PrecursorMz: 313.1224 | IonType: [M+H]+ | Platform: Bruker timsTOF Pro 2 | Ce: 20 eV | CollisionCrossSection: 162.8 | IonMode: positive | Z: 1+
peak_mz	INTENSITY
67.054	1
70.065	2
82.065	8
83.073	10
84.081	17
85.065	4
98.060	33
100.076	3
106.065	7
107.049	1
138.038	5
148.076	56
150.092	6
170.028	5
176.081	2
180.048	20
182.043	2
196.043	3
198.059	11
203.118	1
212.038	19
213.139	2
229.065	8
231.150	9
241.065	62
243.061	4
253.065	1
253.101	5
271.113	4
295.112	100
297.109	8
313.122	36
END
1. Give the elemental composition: C14H20N2O4S
2. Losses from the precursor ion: H2O (water) to 295.112
3. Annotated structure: CC(=O)Nc1ccc(C)c(S(=O)(=O)N2CCCC2CO)c1
